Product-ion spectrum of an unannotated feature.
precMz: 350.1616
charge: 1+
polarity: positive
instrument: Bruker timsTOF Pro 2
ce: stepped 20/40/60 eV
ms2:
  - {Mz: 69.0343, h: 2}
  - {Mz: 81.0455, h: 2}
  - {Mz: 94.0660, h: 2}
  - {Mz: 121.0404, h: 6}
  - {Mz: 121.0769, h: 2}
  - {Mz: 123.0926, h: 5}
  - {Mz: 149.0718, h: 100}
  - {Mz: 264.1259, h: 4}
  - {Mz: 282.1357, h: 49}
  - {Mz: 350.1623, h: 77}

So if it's [M+H]+, the molecule itself is 350.1616 - 1.0073 = 349.1543 Da.
10 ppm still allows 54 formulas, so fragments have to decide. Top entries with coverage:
C19H19N5O2 +1.3 ppm, 100%
C14H22F3N5S -1.4 ppm, 100%
C11H23N7O4S +3.2 ppm, 100%
Parsimony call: C19H19N5O2 (+1.3 ppm, RDBE 13) beats C14H22F3N5S, which covers the fragments equally but needs more heteroatom kinds.
Fragment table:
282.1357 C15H16N5O+, loss of C4H4O
264.1259 C15H14N5+, loss of C4H6O2
149.0718 C8H9N2O+, loss of C11H11N3O
123.0926 C7H11N2+, loss of C12H9N3O2
121.0404 C6H5N2O+, loss of C13H15N3O
Candidate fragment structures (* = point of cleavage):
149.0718 *C(=O)c1cnn2c1CCCC2
123.0926 *c1cnn2c1CCCC2
Correct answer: O=C(Nc1cccc(-c2noc(C3CC3)n2)c1)c1cnn2c1CCCC2 with formula C19H19N5O2
